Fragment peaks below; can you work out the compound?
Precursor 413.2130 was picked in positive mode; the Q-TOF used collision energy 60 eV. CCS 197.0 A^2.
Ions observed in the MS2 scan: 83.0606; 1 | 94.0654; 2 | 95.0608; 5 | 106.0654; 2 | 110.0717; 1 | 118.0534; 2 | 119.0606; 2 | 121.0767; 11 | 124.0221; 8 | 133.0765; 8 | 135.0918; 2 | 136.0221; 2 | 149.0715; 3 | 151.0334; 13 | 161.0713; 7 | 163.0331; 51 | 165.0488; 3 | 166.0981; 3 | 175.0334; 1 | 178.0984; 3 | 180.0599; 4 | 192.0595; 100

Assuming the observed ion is [M+H]+, M is 413.2130 - 1.0073 = 412.2057 Da.
Elemental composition C21H28N6OS (+2.9 ppm, RDBE 11), picked from 100 formulas within 10 ppm.
How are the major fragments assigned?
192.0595 C9H10N3S+, loss of C12H19N3O
163.0331 C8H7N2S+, loss of C13H22N4O
161.0713 C9H9N2O+, loss of C12H20N4S
151.0334 C7H7N2S+, loss of C14H22N4O
133.0765 C8H9N2+, loss of C13H20N4OS
121.0767 C7H9N2+, loss of C14H20N4OS
95.0608 C5H7N2+, loss of C16H22N4OS
Assign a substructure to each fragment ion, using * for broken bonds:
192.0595 *CNc1nc(C)nc2scc(C)c12
163.0331 *c1nc(C)nc2scc(C)c12
95.0608 *C(*)c1cnn(C)c1
The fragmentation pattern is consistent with Cc1nc(NCC2CC(=O)N(C(C)(C)C)C2c2cnn(C)c2)c2c(C)csc2n1, formula C21H28N6OS.
